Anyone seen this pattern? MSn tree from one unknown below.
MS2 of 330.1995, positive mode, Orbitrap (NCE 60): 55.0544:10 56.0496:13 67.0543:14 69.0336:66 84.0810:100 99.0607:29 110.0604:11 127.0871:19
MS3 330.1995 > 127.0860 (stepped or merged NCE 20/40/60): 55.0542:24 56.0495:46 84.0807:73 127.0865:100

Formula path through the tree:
C16H26F2N3O2+ -(C10H15F2NO)-> C6H11N2O+
So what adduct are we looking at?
[M+H]+
Assigned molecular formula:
C16H25F2N3O2
In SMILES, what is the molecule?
O=C(NC1CCN(C(=O)C2CC2)CC1)NC1CCC(F)(F)CC1
